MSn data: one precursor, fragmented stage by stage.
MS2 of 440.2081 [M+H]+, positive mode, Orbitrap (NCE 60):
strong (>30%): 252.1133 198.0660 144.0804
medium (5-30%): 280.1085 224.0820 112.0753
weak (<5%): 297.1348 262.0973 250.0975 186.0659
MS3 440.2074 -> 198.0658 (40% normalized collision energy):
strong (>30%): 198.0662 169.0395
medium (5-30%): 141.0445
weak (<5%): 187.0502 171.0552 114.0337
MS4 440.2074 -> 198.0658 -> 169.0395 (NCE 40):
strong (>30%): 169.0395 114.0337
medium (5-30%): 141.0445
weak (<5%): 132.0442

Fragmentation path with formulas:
C26H26N5O2+ -(C15H18N2O)-> C11H8N3O+ -(CH3N)-> C10H5N2O+
Formula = C26H25N5O2
Smiles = O=C(NCCc1c[nH]c2ccccc12)C1CCN(c2ncnc3c2oc2ccccc23)CC1
